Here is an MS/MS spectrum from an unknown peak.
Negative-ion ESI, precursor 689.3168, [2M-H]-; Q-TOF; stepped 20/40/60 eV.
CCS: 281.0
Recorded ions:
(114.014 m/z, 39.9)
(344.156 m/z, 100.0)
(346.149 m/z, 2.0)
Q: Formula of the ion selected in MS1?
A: C34H45N10O2S2-
Q: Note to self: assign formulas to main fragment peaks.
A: 344.156 C17H22N5OS-, 114.014 C3H4N3S-
Q: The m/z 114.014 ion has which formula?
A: C3H4N3S-
Q: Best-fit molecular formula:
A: C17H23N5OS
Q: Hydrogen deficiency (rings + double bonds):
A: 9
Q: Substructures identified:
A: tertiary amine; urea; benzene ring; piperidine
Q: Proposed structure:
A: Cc1nnc(NC(=O)NC2CCN(CCc3ccccc3)CC2)s1
Q: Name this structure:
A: 3-(5-methyl-1,3,4-thiadiazol-2-yl)-1-[1-(2-phenylethyl)piperidin-4-yl]urea
